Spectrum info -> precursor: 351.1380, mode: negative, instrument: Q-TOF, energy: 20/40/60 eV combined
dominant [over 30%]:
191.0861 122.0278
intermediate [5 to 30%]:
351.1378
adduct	[M-H]-
formula	C17H24N2O4S
groups	amide, sulfonamide, benzene ring, pyrrolidine
name	1-[2-(2,3-dihydro-1-benzofuran-5-yl)acetyl]-N-(propan-2-yl)pyrrolidine-3-sulfonamide
smiles	CC(C)NS(=O)(=O)C1CCN(C(=O)Cc2ccc3c(c2)CCO3)C1
